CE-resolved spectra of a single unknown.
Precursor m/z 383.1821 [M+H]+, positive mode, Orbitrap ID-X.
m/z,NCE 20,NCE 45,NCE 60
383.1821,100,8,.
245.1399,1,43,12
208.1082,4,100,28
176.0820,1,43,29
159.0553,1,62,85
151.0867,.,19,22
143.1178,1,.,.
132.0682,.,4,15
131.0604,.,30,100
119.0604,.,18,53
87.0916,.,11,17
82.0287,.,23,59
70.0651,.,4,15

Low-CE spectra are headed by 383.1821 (C19H23N6O3+); high-CE spectra are headed by 131.0604 (C8H7N2+).
Q: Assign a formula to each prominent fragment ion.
245.1399 C13H17N4O+, 208.1082 C10H14N3O2+, 176.0820 C9H10N3O+, 159.0553 C9H7N2O+, 132.0682 C8H8N2+, 131.0604 C8H7N2+, 119.0604 C7H7N2+, 87.0916 C4H11N2+
Elemental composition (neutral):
C19H22N6O3
Structure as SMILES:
Cn1c(N2CCC(NC(=O)Cn3cnc4ccccc43)C2)cc(=O)n(C)c1=O
